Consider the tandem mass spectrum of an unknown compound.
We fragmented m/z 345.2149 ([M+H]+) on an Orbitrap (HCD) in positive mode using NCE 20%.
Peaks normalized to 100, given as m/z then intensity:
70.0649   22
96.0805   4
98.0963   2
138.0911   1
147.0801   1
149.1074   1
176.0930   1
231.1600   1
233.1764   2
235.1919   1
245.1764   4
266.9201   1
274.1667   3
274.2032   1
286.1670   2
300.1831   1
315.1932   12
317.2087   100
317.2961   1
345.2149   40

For [M+H]+ the neutral molecule weighs 345.2149 - 1.0073 = 344.2076.
Q: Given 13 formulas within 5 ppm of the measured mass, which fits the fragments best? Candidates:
C18H27F3N2O +0.2 ppm, 94%
C16H24N8O +0.9 ppm, 99%
C16H32N4S2 +2.3 ppm, 92%
C13H25FN8O2 -2.4 ppm, 98%
C11H24F4N8 +4.7 ppm, 93%
Rather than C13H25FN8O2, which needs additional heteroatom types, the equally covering C16H24N8O is selected (+0.9 ppm, RDBE 9).
Observed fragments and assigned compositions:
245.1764 C14H21N4+, loss of C2H4N4O
96.0805 C6H10N+, loss of C10H15N7O
70.0649 C4H8N+, loss of C12H17N7O
Likely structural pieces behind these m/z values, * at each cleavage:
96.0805 *C1CCN(C)CC1
Verdict: Cc1nc(C2CCN(C)CC2)c2n1CCN(C(=O)Cn1cnnn1)C2 (formula C16H24N8O).
